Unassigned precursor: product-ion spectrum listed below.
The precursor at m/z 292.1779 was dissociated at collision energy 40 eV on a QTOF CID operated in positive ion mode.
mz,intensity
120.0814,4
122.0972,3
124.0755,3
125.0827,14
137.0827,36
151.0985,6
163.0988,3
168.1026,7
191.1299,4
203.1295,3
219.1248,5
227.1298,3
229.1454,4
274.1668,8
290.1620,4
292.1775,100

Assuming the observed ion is [M+H]+, M is 292.1779 - 1.0073 = 291.1706 Da.
Entry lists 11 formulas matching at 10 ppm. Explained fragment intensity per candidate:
C11H22FN5O3 -0.2 ppm, 25%
C14H21N5O2 +3.8 ppm, 93%
C9H22ClN9 +6.7 ppm, 21%
C11H25N5O2S -7.8 ppm, 22%
C9H19F2N9 -8.7 ppm, 72%
m/z 274.1668 -> C14H20N5O+ (from C14H21N5O2); no match within C9H19F2N9.
The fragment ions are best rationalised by C14H21N5O2 (delta +3.8 ppm, RDBE 7).
Breaking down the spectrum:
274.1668 C14H20N5O+, loss of water (H2O)
219.1248 C11H15N4O+, loss of C3H7NO
191.1299 C10H15N4+, loss of C4H7NO2
168.1026 C9H14NO2+, loss of C5H8N4
151.0985 C7H11N4+, loss of C7H11NO2
137.0827 C6H9N4+, loss of C8H13NO2
125.0827 C5H9N4+, loss of C9H13NO2
Fragment-to-structure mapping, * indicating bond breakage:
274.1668 *C1CNC(=O)C2(CCN(c3cc(NC)ncn3)CC2)C1
219.1248 *C(=O)C1(*)CCN(c2cc(NC)ncn2)CC1
191.1299 *C1(*)CCN(c2cc(NC)ncn2)CC1
168.1026 *CCC1(CC*)CC(O)CNC1=O
Solution: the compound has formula C14H21N5O2 and SMILES CNc1cc(N2CCC3(CC2)CC(O)CNC3=O)ncn1.
